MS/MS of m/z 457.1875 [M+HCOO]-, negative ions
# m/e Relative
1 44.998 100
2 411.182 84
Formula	C25H24N4O2
Name	4-[4-(2-METHYLPROPYL)-3-OXO-3,4-DIHYDROQUINOXALIN-2-YL]-N-[(PYRIDIN-4-YL)METHYL]BENZAMIDE
Smiles	CC(C)Cn1c(=O)c(-c2ccc(C(=O)NCc3ccncc3)cc2)nc2ccccc21
Instrument	Orbitrap ID-X
Collision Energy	NCE 15%
